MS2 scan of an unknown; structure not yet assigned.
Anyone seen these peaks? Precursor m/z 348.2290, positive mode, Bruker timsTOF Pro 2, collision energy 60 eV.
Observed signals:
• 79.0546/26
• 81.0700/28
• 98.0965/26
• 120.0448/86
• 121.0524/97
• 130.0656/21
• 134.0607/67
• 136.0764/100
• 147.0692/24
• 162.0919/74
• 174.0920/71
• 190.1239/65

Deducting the [M+H]+ adduct from the precursor gives 348.2290 - 1.0073 = 347.2217 Da.
Candidates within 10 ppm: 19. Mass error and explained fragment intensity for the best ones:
C19H29N3O3 +2.4 ppm, 100%
C13H30N7O2P +5.4 ppm, 44%
C12H26FN9O2 +6.8 ppm, 44%
C24H29NO -9.2 ppm, 100%
Coverage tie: C19H29N3O3 and C24H29NO. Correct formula C19H29N3O3, mass error +2.4 ppm, RDBE 7.
Main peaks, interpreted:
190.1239 C12H16NO+, loss of C7H14N2O2
174.0920 C11H12NO+, loss of C8H18N2O2
162.0919 C10H12NO+, loss of C9H18N2O2
136.0764 C8H10NO+, loss of C11H20N2O2
134.0607 C8H8NO+, loss of C11H22N2O2
121.0524 C7H7NO+, loss of C12H23N2O2
120.0448 C7H6NO+, loss of C12H24N2O2
Parts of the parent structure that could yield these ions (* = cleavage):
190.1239 *C1CCN(c2ccccc2OC)CC1
174.0920 *Oc1ccccc1N1CCC(*)CC1
121.0524 *N(*)c1ccccc1OC
120.0448 *N(*)c1ccccc1OC
Structure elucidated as c1cccc(OC)c1N1CCC(NC(=O)N2CCCC(CO)C2)CC1; its formula is C19H29N3O3.
